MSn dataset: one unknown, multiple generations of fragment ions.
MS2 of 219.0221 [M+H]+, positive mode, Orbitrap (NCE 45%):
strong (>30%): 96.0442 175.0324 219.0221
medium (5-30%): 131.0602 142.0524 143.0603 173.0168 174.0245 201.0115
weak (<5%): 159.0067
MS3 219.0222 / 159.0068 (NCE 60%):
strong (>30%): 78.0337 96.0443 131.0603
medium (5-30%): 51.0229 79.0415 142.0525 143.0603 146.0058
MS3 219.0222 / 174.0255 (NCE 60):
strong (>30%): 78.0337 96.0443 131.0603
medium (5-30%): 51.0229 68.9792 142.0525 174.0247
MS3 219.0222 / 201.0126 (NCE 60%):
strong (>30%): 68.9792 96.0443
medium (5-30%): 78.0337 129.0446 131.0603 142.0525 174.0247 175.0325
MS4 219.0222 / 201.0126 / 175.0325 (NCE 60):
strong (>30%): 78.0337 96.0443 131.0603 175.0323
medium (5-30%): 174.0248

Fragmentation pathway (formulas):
C10H7N2O2S+, minus CHO2 gives C9H6N2S+
C10H7N2O2S+, minus H2O gives C10H5N2OS+
{"formula": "C10H6N2O2S", "smiles": "O=C(O)c1cc2c(nc3ccccn32)s1"}
